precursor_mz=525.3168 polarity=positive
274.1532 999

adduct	[2M+Na]+
neutral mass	251.1634
formula	C13H21N3O2
fragments	274.1532 C13H21N3NaO2+
instrument	Bruker timsTOF Pro 2
collision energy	20/40/60 eV combined
ccs	246.5
